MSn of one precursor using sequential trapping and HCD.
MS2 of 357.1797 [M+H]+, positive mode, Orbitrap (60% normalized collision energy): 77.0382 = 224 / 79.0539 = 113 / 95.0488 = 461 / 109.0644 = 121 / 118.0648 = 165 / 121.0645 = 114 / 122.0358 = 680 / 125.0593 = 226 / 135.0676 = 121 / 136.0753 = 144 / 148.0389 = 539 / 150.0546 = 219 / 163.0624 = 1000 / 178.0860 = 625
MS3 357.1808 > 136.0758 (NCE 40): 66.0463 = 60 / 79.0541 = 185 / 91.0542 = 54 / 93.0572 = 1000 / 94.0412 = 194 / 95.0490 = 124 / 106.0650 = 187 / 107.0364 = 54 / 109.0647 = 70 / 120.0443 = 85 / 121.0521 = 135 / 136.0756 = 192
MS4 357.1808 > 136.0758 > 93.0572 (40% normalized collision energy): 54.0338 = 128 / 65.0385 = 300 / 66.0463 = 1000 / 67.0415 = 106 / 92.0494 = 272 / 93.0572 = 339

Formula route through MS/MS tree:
C20H25N2O4+ -(C12H15NO3)-> C8H10NO+ -(C2H3O)-> C6H7N+
Formula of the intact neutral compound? C20H24N2O4. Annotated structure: COc1ccc(C(C)=NN=C(C)c2ccc(OC)cc2OC)c(OC)c1. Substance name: 1-(2,4-dimethoxyphenyl)ethanone [1-(2,4-dimethoxyphenyl)ethylidene]hydrazone.
